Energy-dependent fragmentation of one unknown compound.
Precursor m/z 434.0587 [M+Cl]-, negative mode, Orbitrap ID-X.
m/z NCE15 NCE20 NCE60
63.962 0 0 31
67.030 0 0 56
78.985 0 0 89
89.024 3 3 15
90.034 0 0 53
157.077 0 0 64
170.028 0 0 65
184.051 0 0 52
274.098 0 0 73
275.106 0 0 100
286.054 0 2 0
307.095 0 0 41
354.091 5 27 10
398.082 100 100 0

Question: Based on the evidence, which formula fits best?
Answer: C19H17N3O5S
Question: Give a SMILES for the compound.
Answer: CS(=O)(=O)c1cc(NC(=O)c2ccc(Cn3cccn3)cc2)cc(C(=O)O)c1
